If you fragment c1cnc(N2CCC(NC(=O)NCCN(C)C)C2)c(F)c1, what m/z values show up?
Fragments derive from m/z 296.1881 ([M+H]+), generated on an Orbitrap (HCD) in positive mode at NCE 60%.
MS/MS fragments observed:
intense, above 30% of base peak: m/z 72.0808 165.0825
moderate, 5-30%: m/z 44.0496 70.0651 114.0351 115.0867 125.0511 150.0589
